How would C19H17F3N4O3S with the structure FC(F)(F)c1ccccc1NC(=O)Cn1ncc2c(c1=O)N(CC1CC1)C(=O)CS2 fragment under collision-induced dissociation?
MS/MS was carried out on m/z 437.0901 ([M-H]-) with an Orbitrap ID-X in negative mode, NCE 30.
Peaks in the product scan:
41.998 [3] CNO-
94.980 [17]
180.035 [4]
180.049 [3]
194.064 [4]
222.046 [11]
223.054 [18]
250.065 [100] C11H12N3O2S-
